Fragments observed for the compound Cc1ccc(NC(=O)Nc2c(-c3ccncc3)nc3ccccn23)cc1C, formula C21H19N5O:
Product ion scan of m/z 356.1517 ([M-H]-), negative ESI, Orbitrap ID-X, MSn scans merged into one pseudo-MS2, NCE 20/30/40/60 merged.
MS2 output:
strong (>30%): 209.0824 [C12H9N4-]
medium (5-30%): 120.0816 [C8H10N-] 235.0624 [C13H7N4O-] 356.1507 [C21H18N5O-]
